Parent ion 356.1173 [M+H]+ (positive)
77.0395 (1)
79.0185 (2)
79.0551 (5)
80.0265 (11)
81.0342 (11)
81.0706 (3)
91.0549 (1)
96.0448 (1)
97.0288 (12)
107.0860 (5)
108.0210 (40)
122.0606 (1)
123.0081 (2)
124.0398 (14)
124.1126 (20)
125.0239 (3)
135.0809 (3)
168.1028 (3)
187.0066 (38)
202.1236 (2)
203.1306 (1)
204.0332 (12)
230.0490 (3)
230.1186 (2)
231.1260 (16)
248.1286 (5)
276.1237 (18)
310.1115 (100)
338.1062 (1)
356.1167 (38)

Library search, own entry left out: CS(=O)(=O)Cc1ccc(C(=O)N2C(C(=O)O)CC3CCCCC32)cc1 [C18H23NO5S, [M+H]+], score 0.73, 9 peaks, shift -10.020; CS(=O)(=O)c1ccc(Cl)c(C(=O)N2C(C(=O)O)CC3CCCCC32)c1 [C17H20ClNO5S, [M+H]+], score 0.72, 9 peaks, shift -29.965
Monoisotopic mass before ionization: 355.1090
What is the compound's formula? C16H21NO6S
Neutral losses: CH2O2 (formic acid (or H2O + CO)) to 310.1115
List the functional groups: carboxylic acid; amide; sulfone; pyrrolidine; furan
Translate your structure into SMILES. CS(=O)(=O)Cc1ccc(C(=O)N2C(C(=O)O)CC3CCCCC32)o1
Instrument: Bruker timsTOF Pro 2
Which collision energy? stepped 20/40/60 eV
CCS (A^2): 176.9
